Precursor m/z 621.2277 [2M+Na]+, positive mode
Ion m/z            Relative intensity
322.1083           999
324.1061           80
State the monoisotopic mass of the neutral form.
299.1191
Candidate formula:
C14H21NO4S
Fragment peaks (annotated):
322.1083 C14H21NNaO4S+
Instrument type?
Bruker timsTOF Pro 2
Energy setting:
20/40/60 eV combined
Collision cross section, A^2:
237.4
